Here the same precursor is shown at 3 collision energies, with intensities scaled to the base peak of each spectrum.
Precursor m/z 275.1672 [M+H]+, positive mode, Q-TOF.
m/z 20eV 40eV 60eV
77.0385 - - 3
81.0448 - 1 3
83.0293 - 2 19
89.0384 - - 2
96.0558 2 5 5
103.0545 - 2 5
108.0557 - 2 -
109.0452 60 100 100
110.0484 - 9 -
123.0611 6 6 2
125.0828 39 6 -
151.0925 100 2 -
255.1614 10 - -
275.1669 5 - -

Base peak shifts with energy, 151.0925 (C10H12F+) first, then 109.0452 (C7H6F+) at the top of the ramp.
Q: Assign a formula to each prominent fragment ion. 255.1614 C15H19N4+; 151.0925 C10H12F+; 125.0828 C5H9N4+; 109.0452 C7H6F+
Candidate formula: C15H19FN4
Which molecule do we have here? 2-({[1-(4-fluorophenyl)-2-methylpropyl]amino}methyl)pyrimidin-4-amine
Structure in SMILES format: CC(C)C(NCc1nccc(N)n1)c1ccc(F)cc1
